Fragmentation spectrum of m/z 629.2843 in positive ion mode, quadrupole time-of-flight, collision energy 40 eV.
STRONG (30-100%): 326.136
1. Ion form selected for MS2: [2M+Na]+
2. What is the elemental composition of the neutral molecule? C17H21NO4
